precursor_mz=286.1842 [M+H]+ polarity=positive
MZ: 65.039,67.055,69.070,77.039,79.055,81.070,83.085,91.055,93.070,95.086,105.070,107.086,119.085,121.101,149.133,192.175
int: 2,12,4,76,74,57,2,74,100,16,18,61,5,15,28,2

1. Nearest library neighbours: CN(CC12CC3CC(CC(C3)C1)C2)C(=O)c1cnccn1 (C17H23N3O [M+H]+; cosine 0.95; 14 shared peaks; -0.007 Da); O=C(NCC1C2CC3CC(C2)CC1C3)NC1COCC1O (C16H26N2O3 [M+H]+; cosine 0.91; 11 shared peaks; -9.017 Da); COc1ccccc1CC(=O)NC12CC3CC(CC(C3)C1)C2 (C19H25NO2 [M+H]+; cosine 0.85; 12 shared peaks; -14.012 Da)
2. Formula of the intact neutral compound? C15H27NO2S
3. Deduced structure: C(N(C)CCS(C)(=O)=O)C12CC3CC(CC(C3)C1)C2
4. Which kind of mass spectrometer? Bruker timsTOF Pro 2
5. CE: 60 eV
6. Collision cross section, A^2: 165.5
